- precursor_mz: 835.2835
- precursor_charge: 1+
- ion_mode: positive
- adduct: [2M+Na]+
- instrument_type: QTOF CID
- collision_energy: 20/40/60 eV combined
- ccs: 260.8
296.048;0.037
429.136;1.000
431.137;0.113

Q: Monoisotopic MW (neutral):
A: 406.1463
Q: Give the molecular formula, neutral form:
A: C22H22N4O2S
Q: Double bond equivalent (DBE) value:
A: 14
